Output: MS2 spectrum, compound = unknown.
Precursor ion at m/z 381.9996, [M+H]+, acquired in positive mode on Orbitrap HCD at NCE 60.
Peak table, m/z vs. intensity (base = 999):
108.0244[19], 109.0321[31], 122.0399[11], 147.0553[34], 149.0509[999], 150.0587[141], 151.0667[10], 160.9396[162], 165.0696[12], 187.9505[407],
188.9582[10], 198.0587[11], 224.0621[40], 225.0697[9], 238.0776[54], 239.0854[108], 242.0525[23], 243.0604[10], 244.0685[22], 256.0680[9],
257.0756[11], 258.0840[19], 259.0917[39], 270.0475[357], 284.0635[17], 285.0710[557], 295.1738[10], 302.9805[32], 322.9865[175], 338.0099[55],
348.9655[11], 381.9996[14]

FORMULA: C15H10BrF2N3O2
SMILES: Cn1cnc2c(F)c(Nc3ccc(Br)cc3F)c(C(=O)O)cc21
